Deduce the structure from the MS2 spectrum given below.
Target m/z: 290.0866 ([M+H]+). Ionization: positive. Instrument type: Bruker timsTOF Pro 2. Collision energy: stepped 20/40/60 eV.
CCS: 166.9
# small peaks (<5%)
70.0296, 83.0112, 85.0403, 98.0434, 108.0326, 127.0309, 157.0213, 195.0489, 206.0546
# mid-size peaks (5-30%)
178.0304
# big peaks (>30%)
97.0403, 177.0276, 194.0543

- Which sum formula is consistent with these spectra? C10H10F3N5O2
- In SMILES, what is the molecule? O=C(NCc1c[nH]c(=O)[nH]1)c1ccn(CC(F)(F)F)n1
- Structure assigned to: N-[(2-oxo-2,3-dihydro-1H-imidazol-4-yl)methyl]-1-(2,2,2-trifluoroethyl)-1H-pyrazole-3-carboxamide
